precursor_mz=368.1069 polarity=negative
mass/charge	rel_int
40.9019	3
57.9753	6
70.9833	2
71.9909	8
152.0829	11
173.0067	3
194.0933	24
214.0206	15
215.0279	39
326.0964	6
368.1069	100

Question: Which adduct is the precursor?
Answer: [M-H]-
Question: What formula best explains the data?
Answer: C19H19N3O3S
Question: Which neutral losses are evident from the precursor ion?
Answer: C2H2O (ketene) to 326.0964
Question: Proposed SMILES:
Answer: CC(=O)N1CCC(C(=O)Nc2nc(-c3cc4ccccc4o3)cs2)CC1
Question: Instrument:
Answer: Orbitrap ID-X
Question: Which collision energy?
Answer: stepped or merged NCE 20/45/60
